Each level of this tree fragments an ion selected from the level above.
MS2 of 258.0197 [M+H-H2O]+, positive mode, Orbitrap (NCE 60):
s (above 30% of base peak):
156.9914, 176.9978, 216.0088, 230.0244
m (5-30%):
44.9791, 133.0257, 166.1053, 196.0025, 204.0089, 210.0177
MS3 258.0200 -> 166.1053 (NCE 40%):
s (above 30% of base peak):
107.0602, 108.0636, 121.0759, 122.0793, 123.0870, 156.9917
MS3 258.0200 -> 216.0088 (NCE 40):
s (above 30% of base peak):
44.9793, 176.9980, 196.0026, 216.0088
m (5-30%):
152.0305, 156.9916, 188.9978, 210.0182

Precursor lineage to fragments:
C11H7F3NOS+ -(C2H2O)-> C9H5F3NS+
Formula	C11H8F3NO2S
Smiles	O=C(O)CCc1nc2cc(C(F)(F)F)ccc2s1
